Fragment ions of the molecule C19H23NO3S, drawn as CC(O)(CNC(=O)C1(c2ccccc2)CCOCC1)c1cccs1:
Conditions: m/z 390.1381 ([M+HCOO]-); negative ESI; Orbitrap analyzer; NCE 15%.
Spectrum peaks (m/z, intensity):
• 44.998   16%
• 260.128   22%
• 344.131   100%
